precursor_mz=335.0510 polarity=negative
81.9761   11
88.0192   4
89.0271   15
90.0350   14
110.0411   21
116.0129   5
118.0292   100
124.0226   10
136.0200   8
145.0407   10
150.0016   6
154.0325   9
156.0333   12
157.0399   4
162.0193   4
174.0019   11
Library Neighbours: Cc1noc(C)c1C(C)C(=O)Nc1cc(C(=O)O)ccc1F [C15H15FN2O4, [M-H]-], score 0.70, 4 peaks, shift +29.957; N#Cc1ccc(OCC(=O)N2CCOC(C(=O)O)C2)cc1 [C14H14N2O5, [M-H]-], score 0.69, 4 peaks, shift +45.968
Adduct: [M-H]-
Neutral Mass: 336.0580
Formula: C15H13FN2O4S
Fragments: 118.0292 C7H4NO-; 110.0411 C6H5FN-; 89.0271 C6H3N-
Rdbe: 10
Smiles: O=C(O)c1ccc(F)c(NC(=O)c2cnc(C3CCCO3)s2)c1
Instrument: Bruker timsTOF Pro 2
Collision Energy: 60 eV
Ccs: 178.7
